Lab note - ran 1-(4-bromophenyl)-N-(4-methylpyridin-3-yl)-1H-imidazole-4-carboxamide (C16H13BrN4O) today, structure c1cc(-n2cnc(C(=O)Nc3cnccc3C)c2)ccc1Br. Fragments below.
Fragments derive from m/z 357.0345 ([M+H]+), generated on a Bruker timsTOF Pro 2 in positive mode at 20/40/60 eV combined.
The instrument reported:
mzs = [107.061,117.058,135.056,142.053,144.069,170.048,181.961,193.961,222.987,248.966,266.977,339.024,357.035]
intensities = [6,21,26,6,21,5,4,5,51,63,3,4,100]
Collision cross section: 181.2
